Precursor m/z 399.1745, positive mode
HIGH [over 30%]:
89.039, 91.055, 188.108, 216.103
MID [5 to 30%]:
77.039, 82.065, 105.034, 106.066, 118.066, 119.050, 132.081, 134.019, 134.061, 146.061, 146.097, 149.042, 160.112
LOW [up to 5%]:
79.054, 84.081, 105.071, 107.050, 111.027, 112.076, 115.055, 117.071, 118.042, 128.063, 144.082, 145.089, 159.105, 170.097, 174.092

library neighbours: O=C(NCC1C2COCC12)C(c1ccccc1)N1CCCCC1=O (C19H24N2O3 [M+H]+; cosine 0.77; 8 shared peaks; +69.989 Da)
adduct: [M+H]+
candidate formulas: C22H26N2O3S (+2.0 ppm), C19H24F6O2 (-2.1 ppm), C15H20F6N6 (+4.7 ppm), C13H23N10O3P (-5.0 ppm), C14H24F6N2O4 (+8.0 ppm); 117 CHNOPSFCl formulas within 10 ppm
formula: C22H26N2O3S
diagnostic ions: 105.034 = benzoyl, 91.055 = benzyl/tropylium, 77.039 = phenyl
groups: amide, lactam, benzene ring, thiophene
smiles: CC1(CNC(=O)c2ccc(CN3CCCCC3=O)cc2)OCCc2sccc21
instrument: Bruker timsTOF Pro 2
collision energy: 60 eV
ccs: 202.1
